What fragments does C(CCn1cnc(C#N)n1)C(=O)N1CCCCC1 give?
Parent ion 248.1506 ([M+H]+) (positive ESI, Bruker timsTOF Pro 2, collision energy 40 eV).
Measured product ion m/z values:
154.123 / 100 C9H16NO+; 112.076 / 42 C6H10NO+; 69.070 / 17 C5H9+; 135.067 / 11 C6H7N4+; 86.097 / 5 C5H12N+; 84.081 / 4 C5H10N+
